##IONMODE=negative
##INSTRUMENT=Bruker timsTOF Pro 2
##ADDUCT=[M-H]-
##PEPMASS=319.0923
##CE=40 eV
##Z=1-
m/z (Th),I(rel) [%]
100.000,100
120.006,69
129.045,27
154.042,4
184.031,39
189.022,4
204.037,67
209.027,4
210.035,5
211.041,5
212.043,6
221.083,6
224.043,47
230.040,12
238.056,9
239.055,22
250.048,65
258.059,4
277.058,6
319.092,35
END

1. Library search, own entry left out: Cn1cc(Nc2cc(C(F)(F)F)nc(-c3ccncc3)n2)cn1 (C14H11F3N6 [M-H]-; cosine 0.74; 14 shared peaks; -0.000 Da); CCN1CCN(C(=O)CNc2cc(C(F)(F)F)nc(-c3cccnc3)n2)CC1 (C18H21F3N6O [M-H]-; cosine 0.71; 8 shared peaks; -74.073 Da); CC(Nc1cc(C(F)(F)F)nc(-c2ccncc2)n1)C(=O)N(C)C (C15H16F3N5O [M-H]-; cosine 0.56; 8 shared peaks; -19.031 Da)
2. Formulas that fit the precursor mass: C14H11F3N6 (-0.5 ppm), C10H23Cl2FN4S (-2.7 ppm), C9H21ClN2O8 (+2.9 ppm), C19H16N2OS (+3.9 ppm); 71 CHNOPSFCl formulas within 10 ppm
3. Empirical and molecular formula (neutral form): C14H11F3N6
4. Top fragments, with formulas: 239.055 C10H6F3N4-; 224.043 C10H5F3N3-; 204.037 C10H4F2N3-; 184.031 C10H3FN3-; 154.042 C9H4N3-
5. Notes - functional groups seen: pyridine; pyrazole; pyrimidine; trifluoromethyl
6. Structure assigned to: N-(3-methyl-1H-pyrazol-4-yl)-2-(pyridin-4-yl)-6-(trifluoromethyl)pyrimidin-4-amine
7. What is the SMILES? c1cnccc1-c1nc(Nc2c[nH]nc2C)cc(C(F)(F)F)n1
